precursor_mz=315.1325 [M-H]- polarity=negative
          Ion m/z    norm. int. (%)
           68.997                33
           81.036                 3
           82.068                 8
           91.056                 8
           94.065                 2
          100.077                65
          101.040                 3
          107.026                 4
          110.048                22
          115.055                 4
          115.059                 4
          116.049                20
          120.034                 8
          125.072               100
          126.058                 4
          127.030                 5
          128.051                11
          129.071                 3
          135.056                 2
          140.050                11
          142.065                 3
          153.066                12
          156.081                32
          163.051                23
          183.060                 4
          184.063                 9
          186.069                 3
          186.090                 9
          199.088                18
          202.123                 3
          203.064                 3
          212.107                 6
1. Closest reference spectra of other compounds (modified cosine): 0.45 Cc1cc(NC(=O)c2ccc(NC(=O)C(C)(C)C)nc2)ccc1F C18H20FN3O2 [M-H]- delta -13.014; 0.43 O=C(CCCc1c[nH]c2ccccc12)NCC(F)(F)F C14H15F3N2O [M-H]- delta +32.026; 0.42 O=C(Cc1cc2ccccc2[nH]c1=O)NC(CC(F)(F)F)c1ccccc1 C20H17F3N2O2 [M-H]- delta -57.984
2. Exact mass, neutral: 316.1399
3. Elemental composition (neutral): C15H19F3N2O2
4. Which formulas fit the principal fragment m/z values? 125.072 C6H9N2O-; 100.077 C5H10NO-; 68.997 CF3-
5. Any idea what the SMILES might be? CCC1(O)CN(C(=O)NC(Cc2ccccc2)C(F)(F)F)C1
6. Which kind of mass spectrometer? Bruker timsTOF Pro 2
7. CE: 40 eV
8. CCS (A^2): 167.0
